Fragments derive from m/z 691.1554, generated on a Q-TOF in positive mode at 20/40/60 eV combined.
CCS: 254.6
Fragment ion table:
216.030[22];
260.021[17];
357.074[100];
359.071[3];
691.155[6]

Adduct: [2M+Na]+
Formula: C15H15ClN4O3
